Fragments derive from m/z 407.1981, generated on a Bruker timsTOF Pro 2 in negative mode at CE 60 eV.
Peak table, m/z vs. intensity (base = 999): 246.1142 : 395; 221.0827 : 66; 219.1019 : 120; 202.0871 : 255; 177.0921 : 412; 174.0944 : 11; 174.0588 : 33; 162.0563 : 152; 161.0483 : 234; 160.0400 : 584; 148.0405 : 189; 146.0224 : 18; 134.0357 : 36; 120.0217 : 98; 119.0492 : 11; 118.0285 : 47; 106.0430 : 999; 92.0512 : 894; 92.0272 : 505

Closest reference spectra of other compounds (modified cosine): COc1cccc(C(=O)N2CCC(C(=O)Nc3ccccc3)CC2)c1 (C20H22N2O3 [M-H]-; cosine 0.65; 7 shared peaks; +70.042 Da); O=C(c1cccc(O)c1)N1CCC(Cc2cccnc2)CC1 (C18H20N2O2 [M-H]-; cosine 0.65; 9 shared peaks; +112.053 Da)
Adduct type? [M-H]-
Identify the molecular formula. C24H28N2O4
Key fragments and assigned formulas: 177.0921 C11H13O2-; 160.0400 C9H6NO2-; 106.0430 C7H6O-; 92.0512 C6H6N-; 92.0272 C6H4O-
Which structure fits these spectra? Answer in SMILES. O=C(Nc1ccccc1)C1CCN(C(=O)c2ccc(OCC3CCCO3)cc2)CC1
